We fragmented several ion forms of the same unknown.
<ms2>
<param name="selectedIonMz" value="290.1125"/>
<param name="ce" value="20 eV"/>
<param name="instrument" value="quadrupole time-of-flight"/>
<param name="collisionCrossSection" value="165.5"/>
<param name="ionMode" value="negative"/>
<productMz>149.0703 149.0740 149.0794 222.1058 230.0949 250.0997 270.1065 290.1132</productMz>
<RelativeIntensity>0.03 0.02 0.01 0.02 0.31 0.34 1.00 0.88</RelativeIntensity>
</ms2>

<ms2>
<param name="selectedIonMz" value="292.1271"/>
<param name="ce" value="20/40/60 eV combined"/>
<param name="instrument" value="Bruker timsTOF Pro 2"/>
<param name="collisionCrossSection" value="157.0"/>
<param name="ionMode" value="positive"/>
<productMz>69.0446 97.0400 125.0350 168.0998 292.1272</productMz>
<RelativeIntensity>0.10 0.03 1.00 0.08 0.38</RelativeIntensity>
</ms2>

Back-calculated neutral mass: 291.1198 from 290.1125 as [M-H]-, 291.1198 from 292.1271 as [M+H]+.
Q: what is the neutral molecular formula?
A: C12H16F3N3O2
Q: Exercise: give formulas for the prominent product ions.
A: from the [M+H]+ precursor, 168.0998 C7H13F3N+; 125.0350 C5H5N2O2+; 69.0446 C3H5N2+
Q: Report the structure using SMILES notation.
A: Cn1cc(C(=O)N2CCCC(CC(F)(F)F)C2)[nH]c1=O
